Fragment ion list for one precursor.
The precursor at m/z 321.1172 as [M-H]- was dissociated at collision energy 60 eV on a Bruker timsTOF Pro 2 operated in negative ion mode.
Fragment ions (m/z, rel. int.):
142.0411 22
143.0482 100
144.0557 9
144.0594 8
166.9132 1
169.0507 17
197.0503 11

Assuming [M-H]-, subtracting the adduct gives 321.1172 + 1.0073 = 322.1245 Da for the neutral.
Of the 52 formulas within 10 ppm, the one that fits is C15H16F2N4O2 (+1.1 ppm, RDBE 9).
Interpreting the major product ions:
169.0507 C9H5N4-, loss of C6H10F2O2
144.0557 C8H6N3-, loss of C7H9F2NO2
142.0411 C8H4N3-, loss of C7H11F2NO2
Confirmed: O=C(c1cccc(-c2ncn[nH]2)c1)N1CCC(O)(C(F)F)CC1 (C15H16F2N4O2).
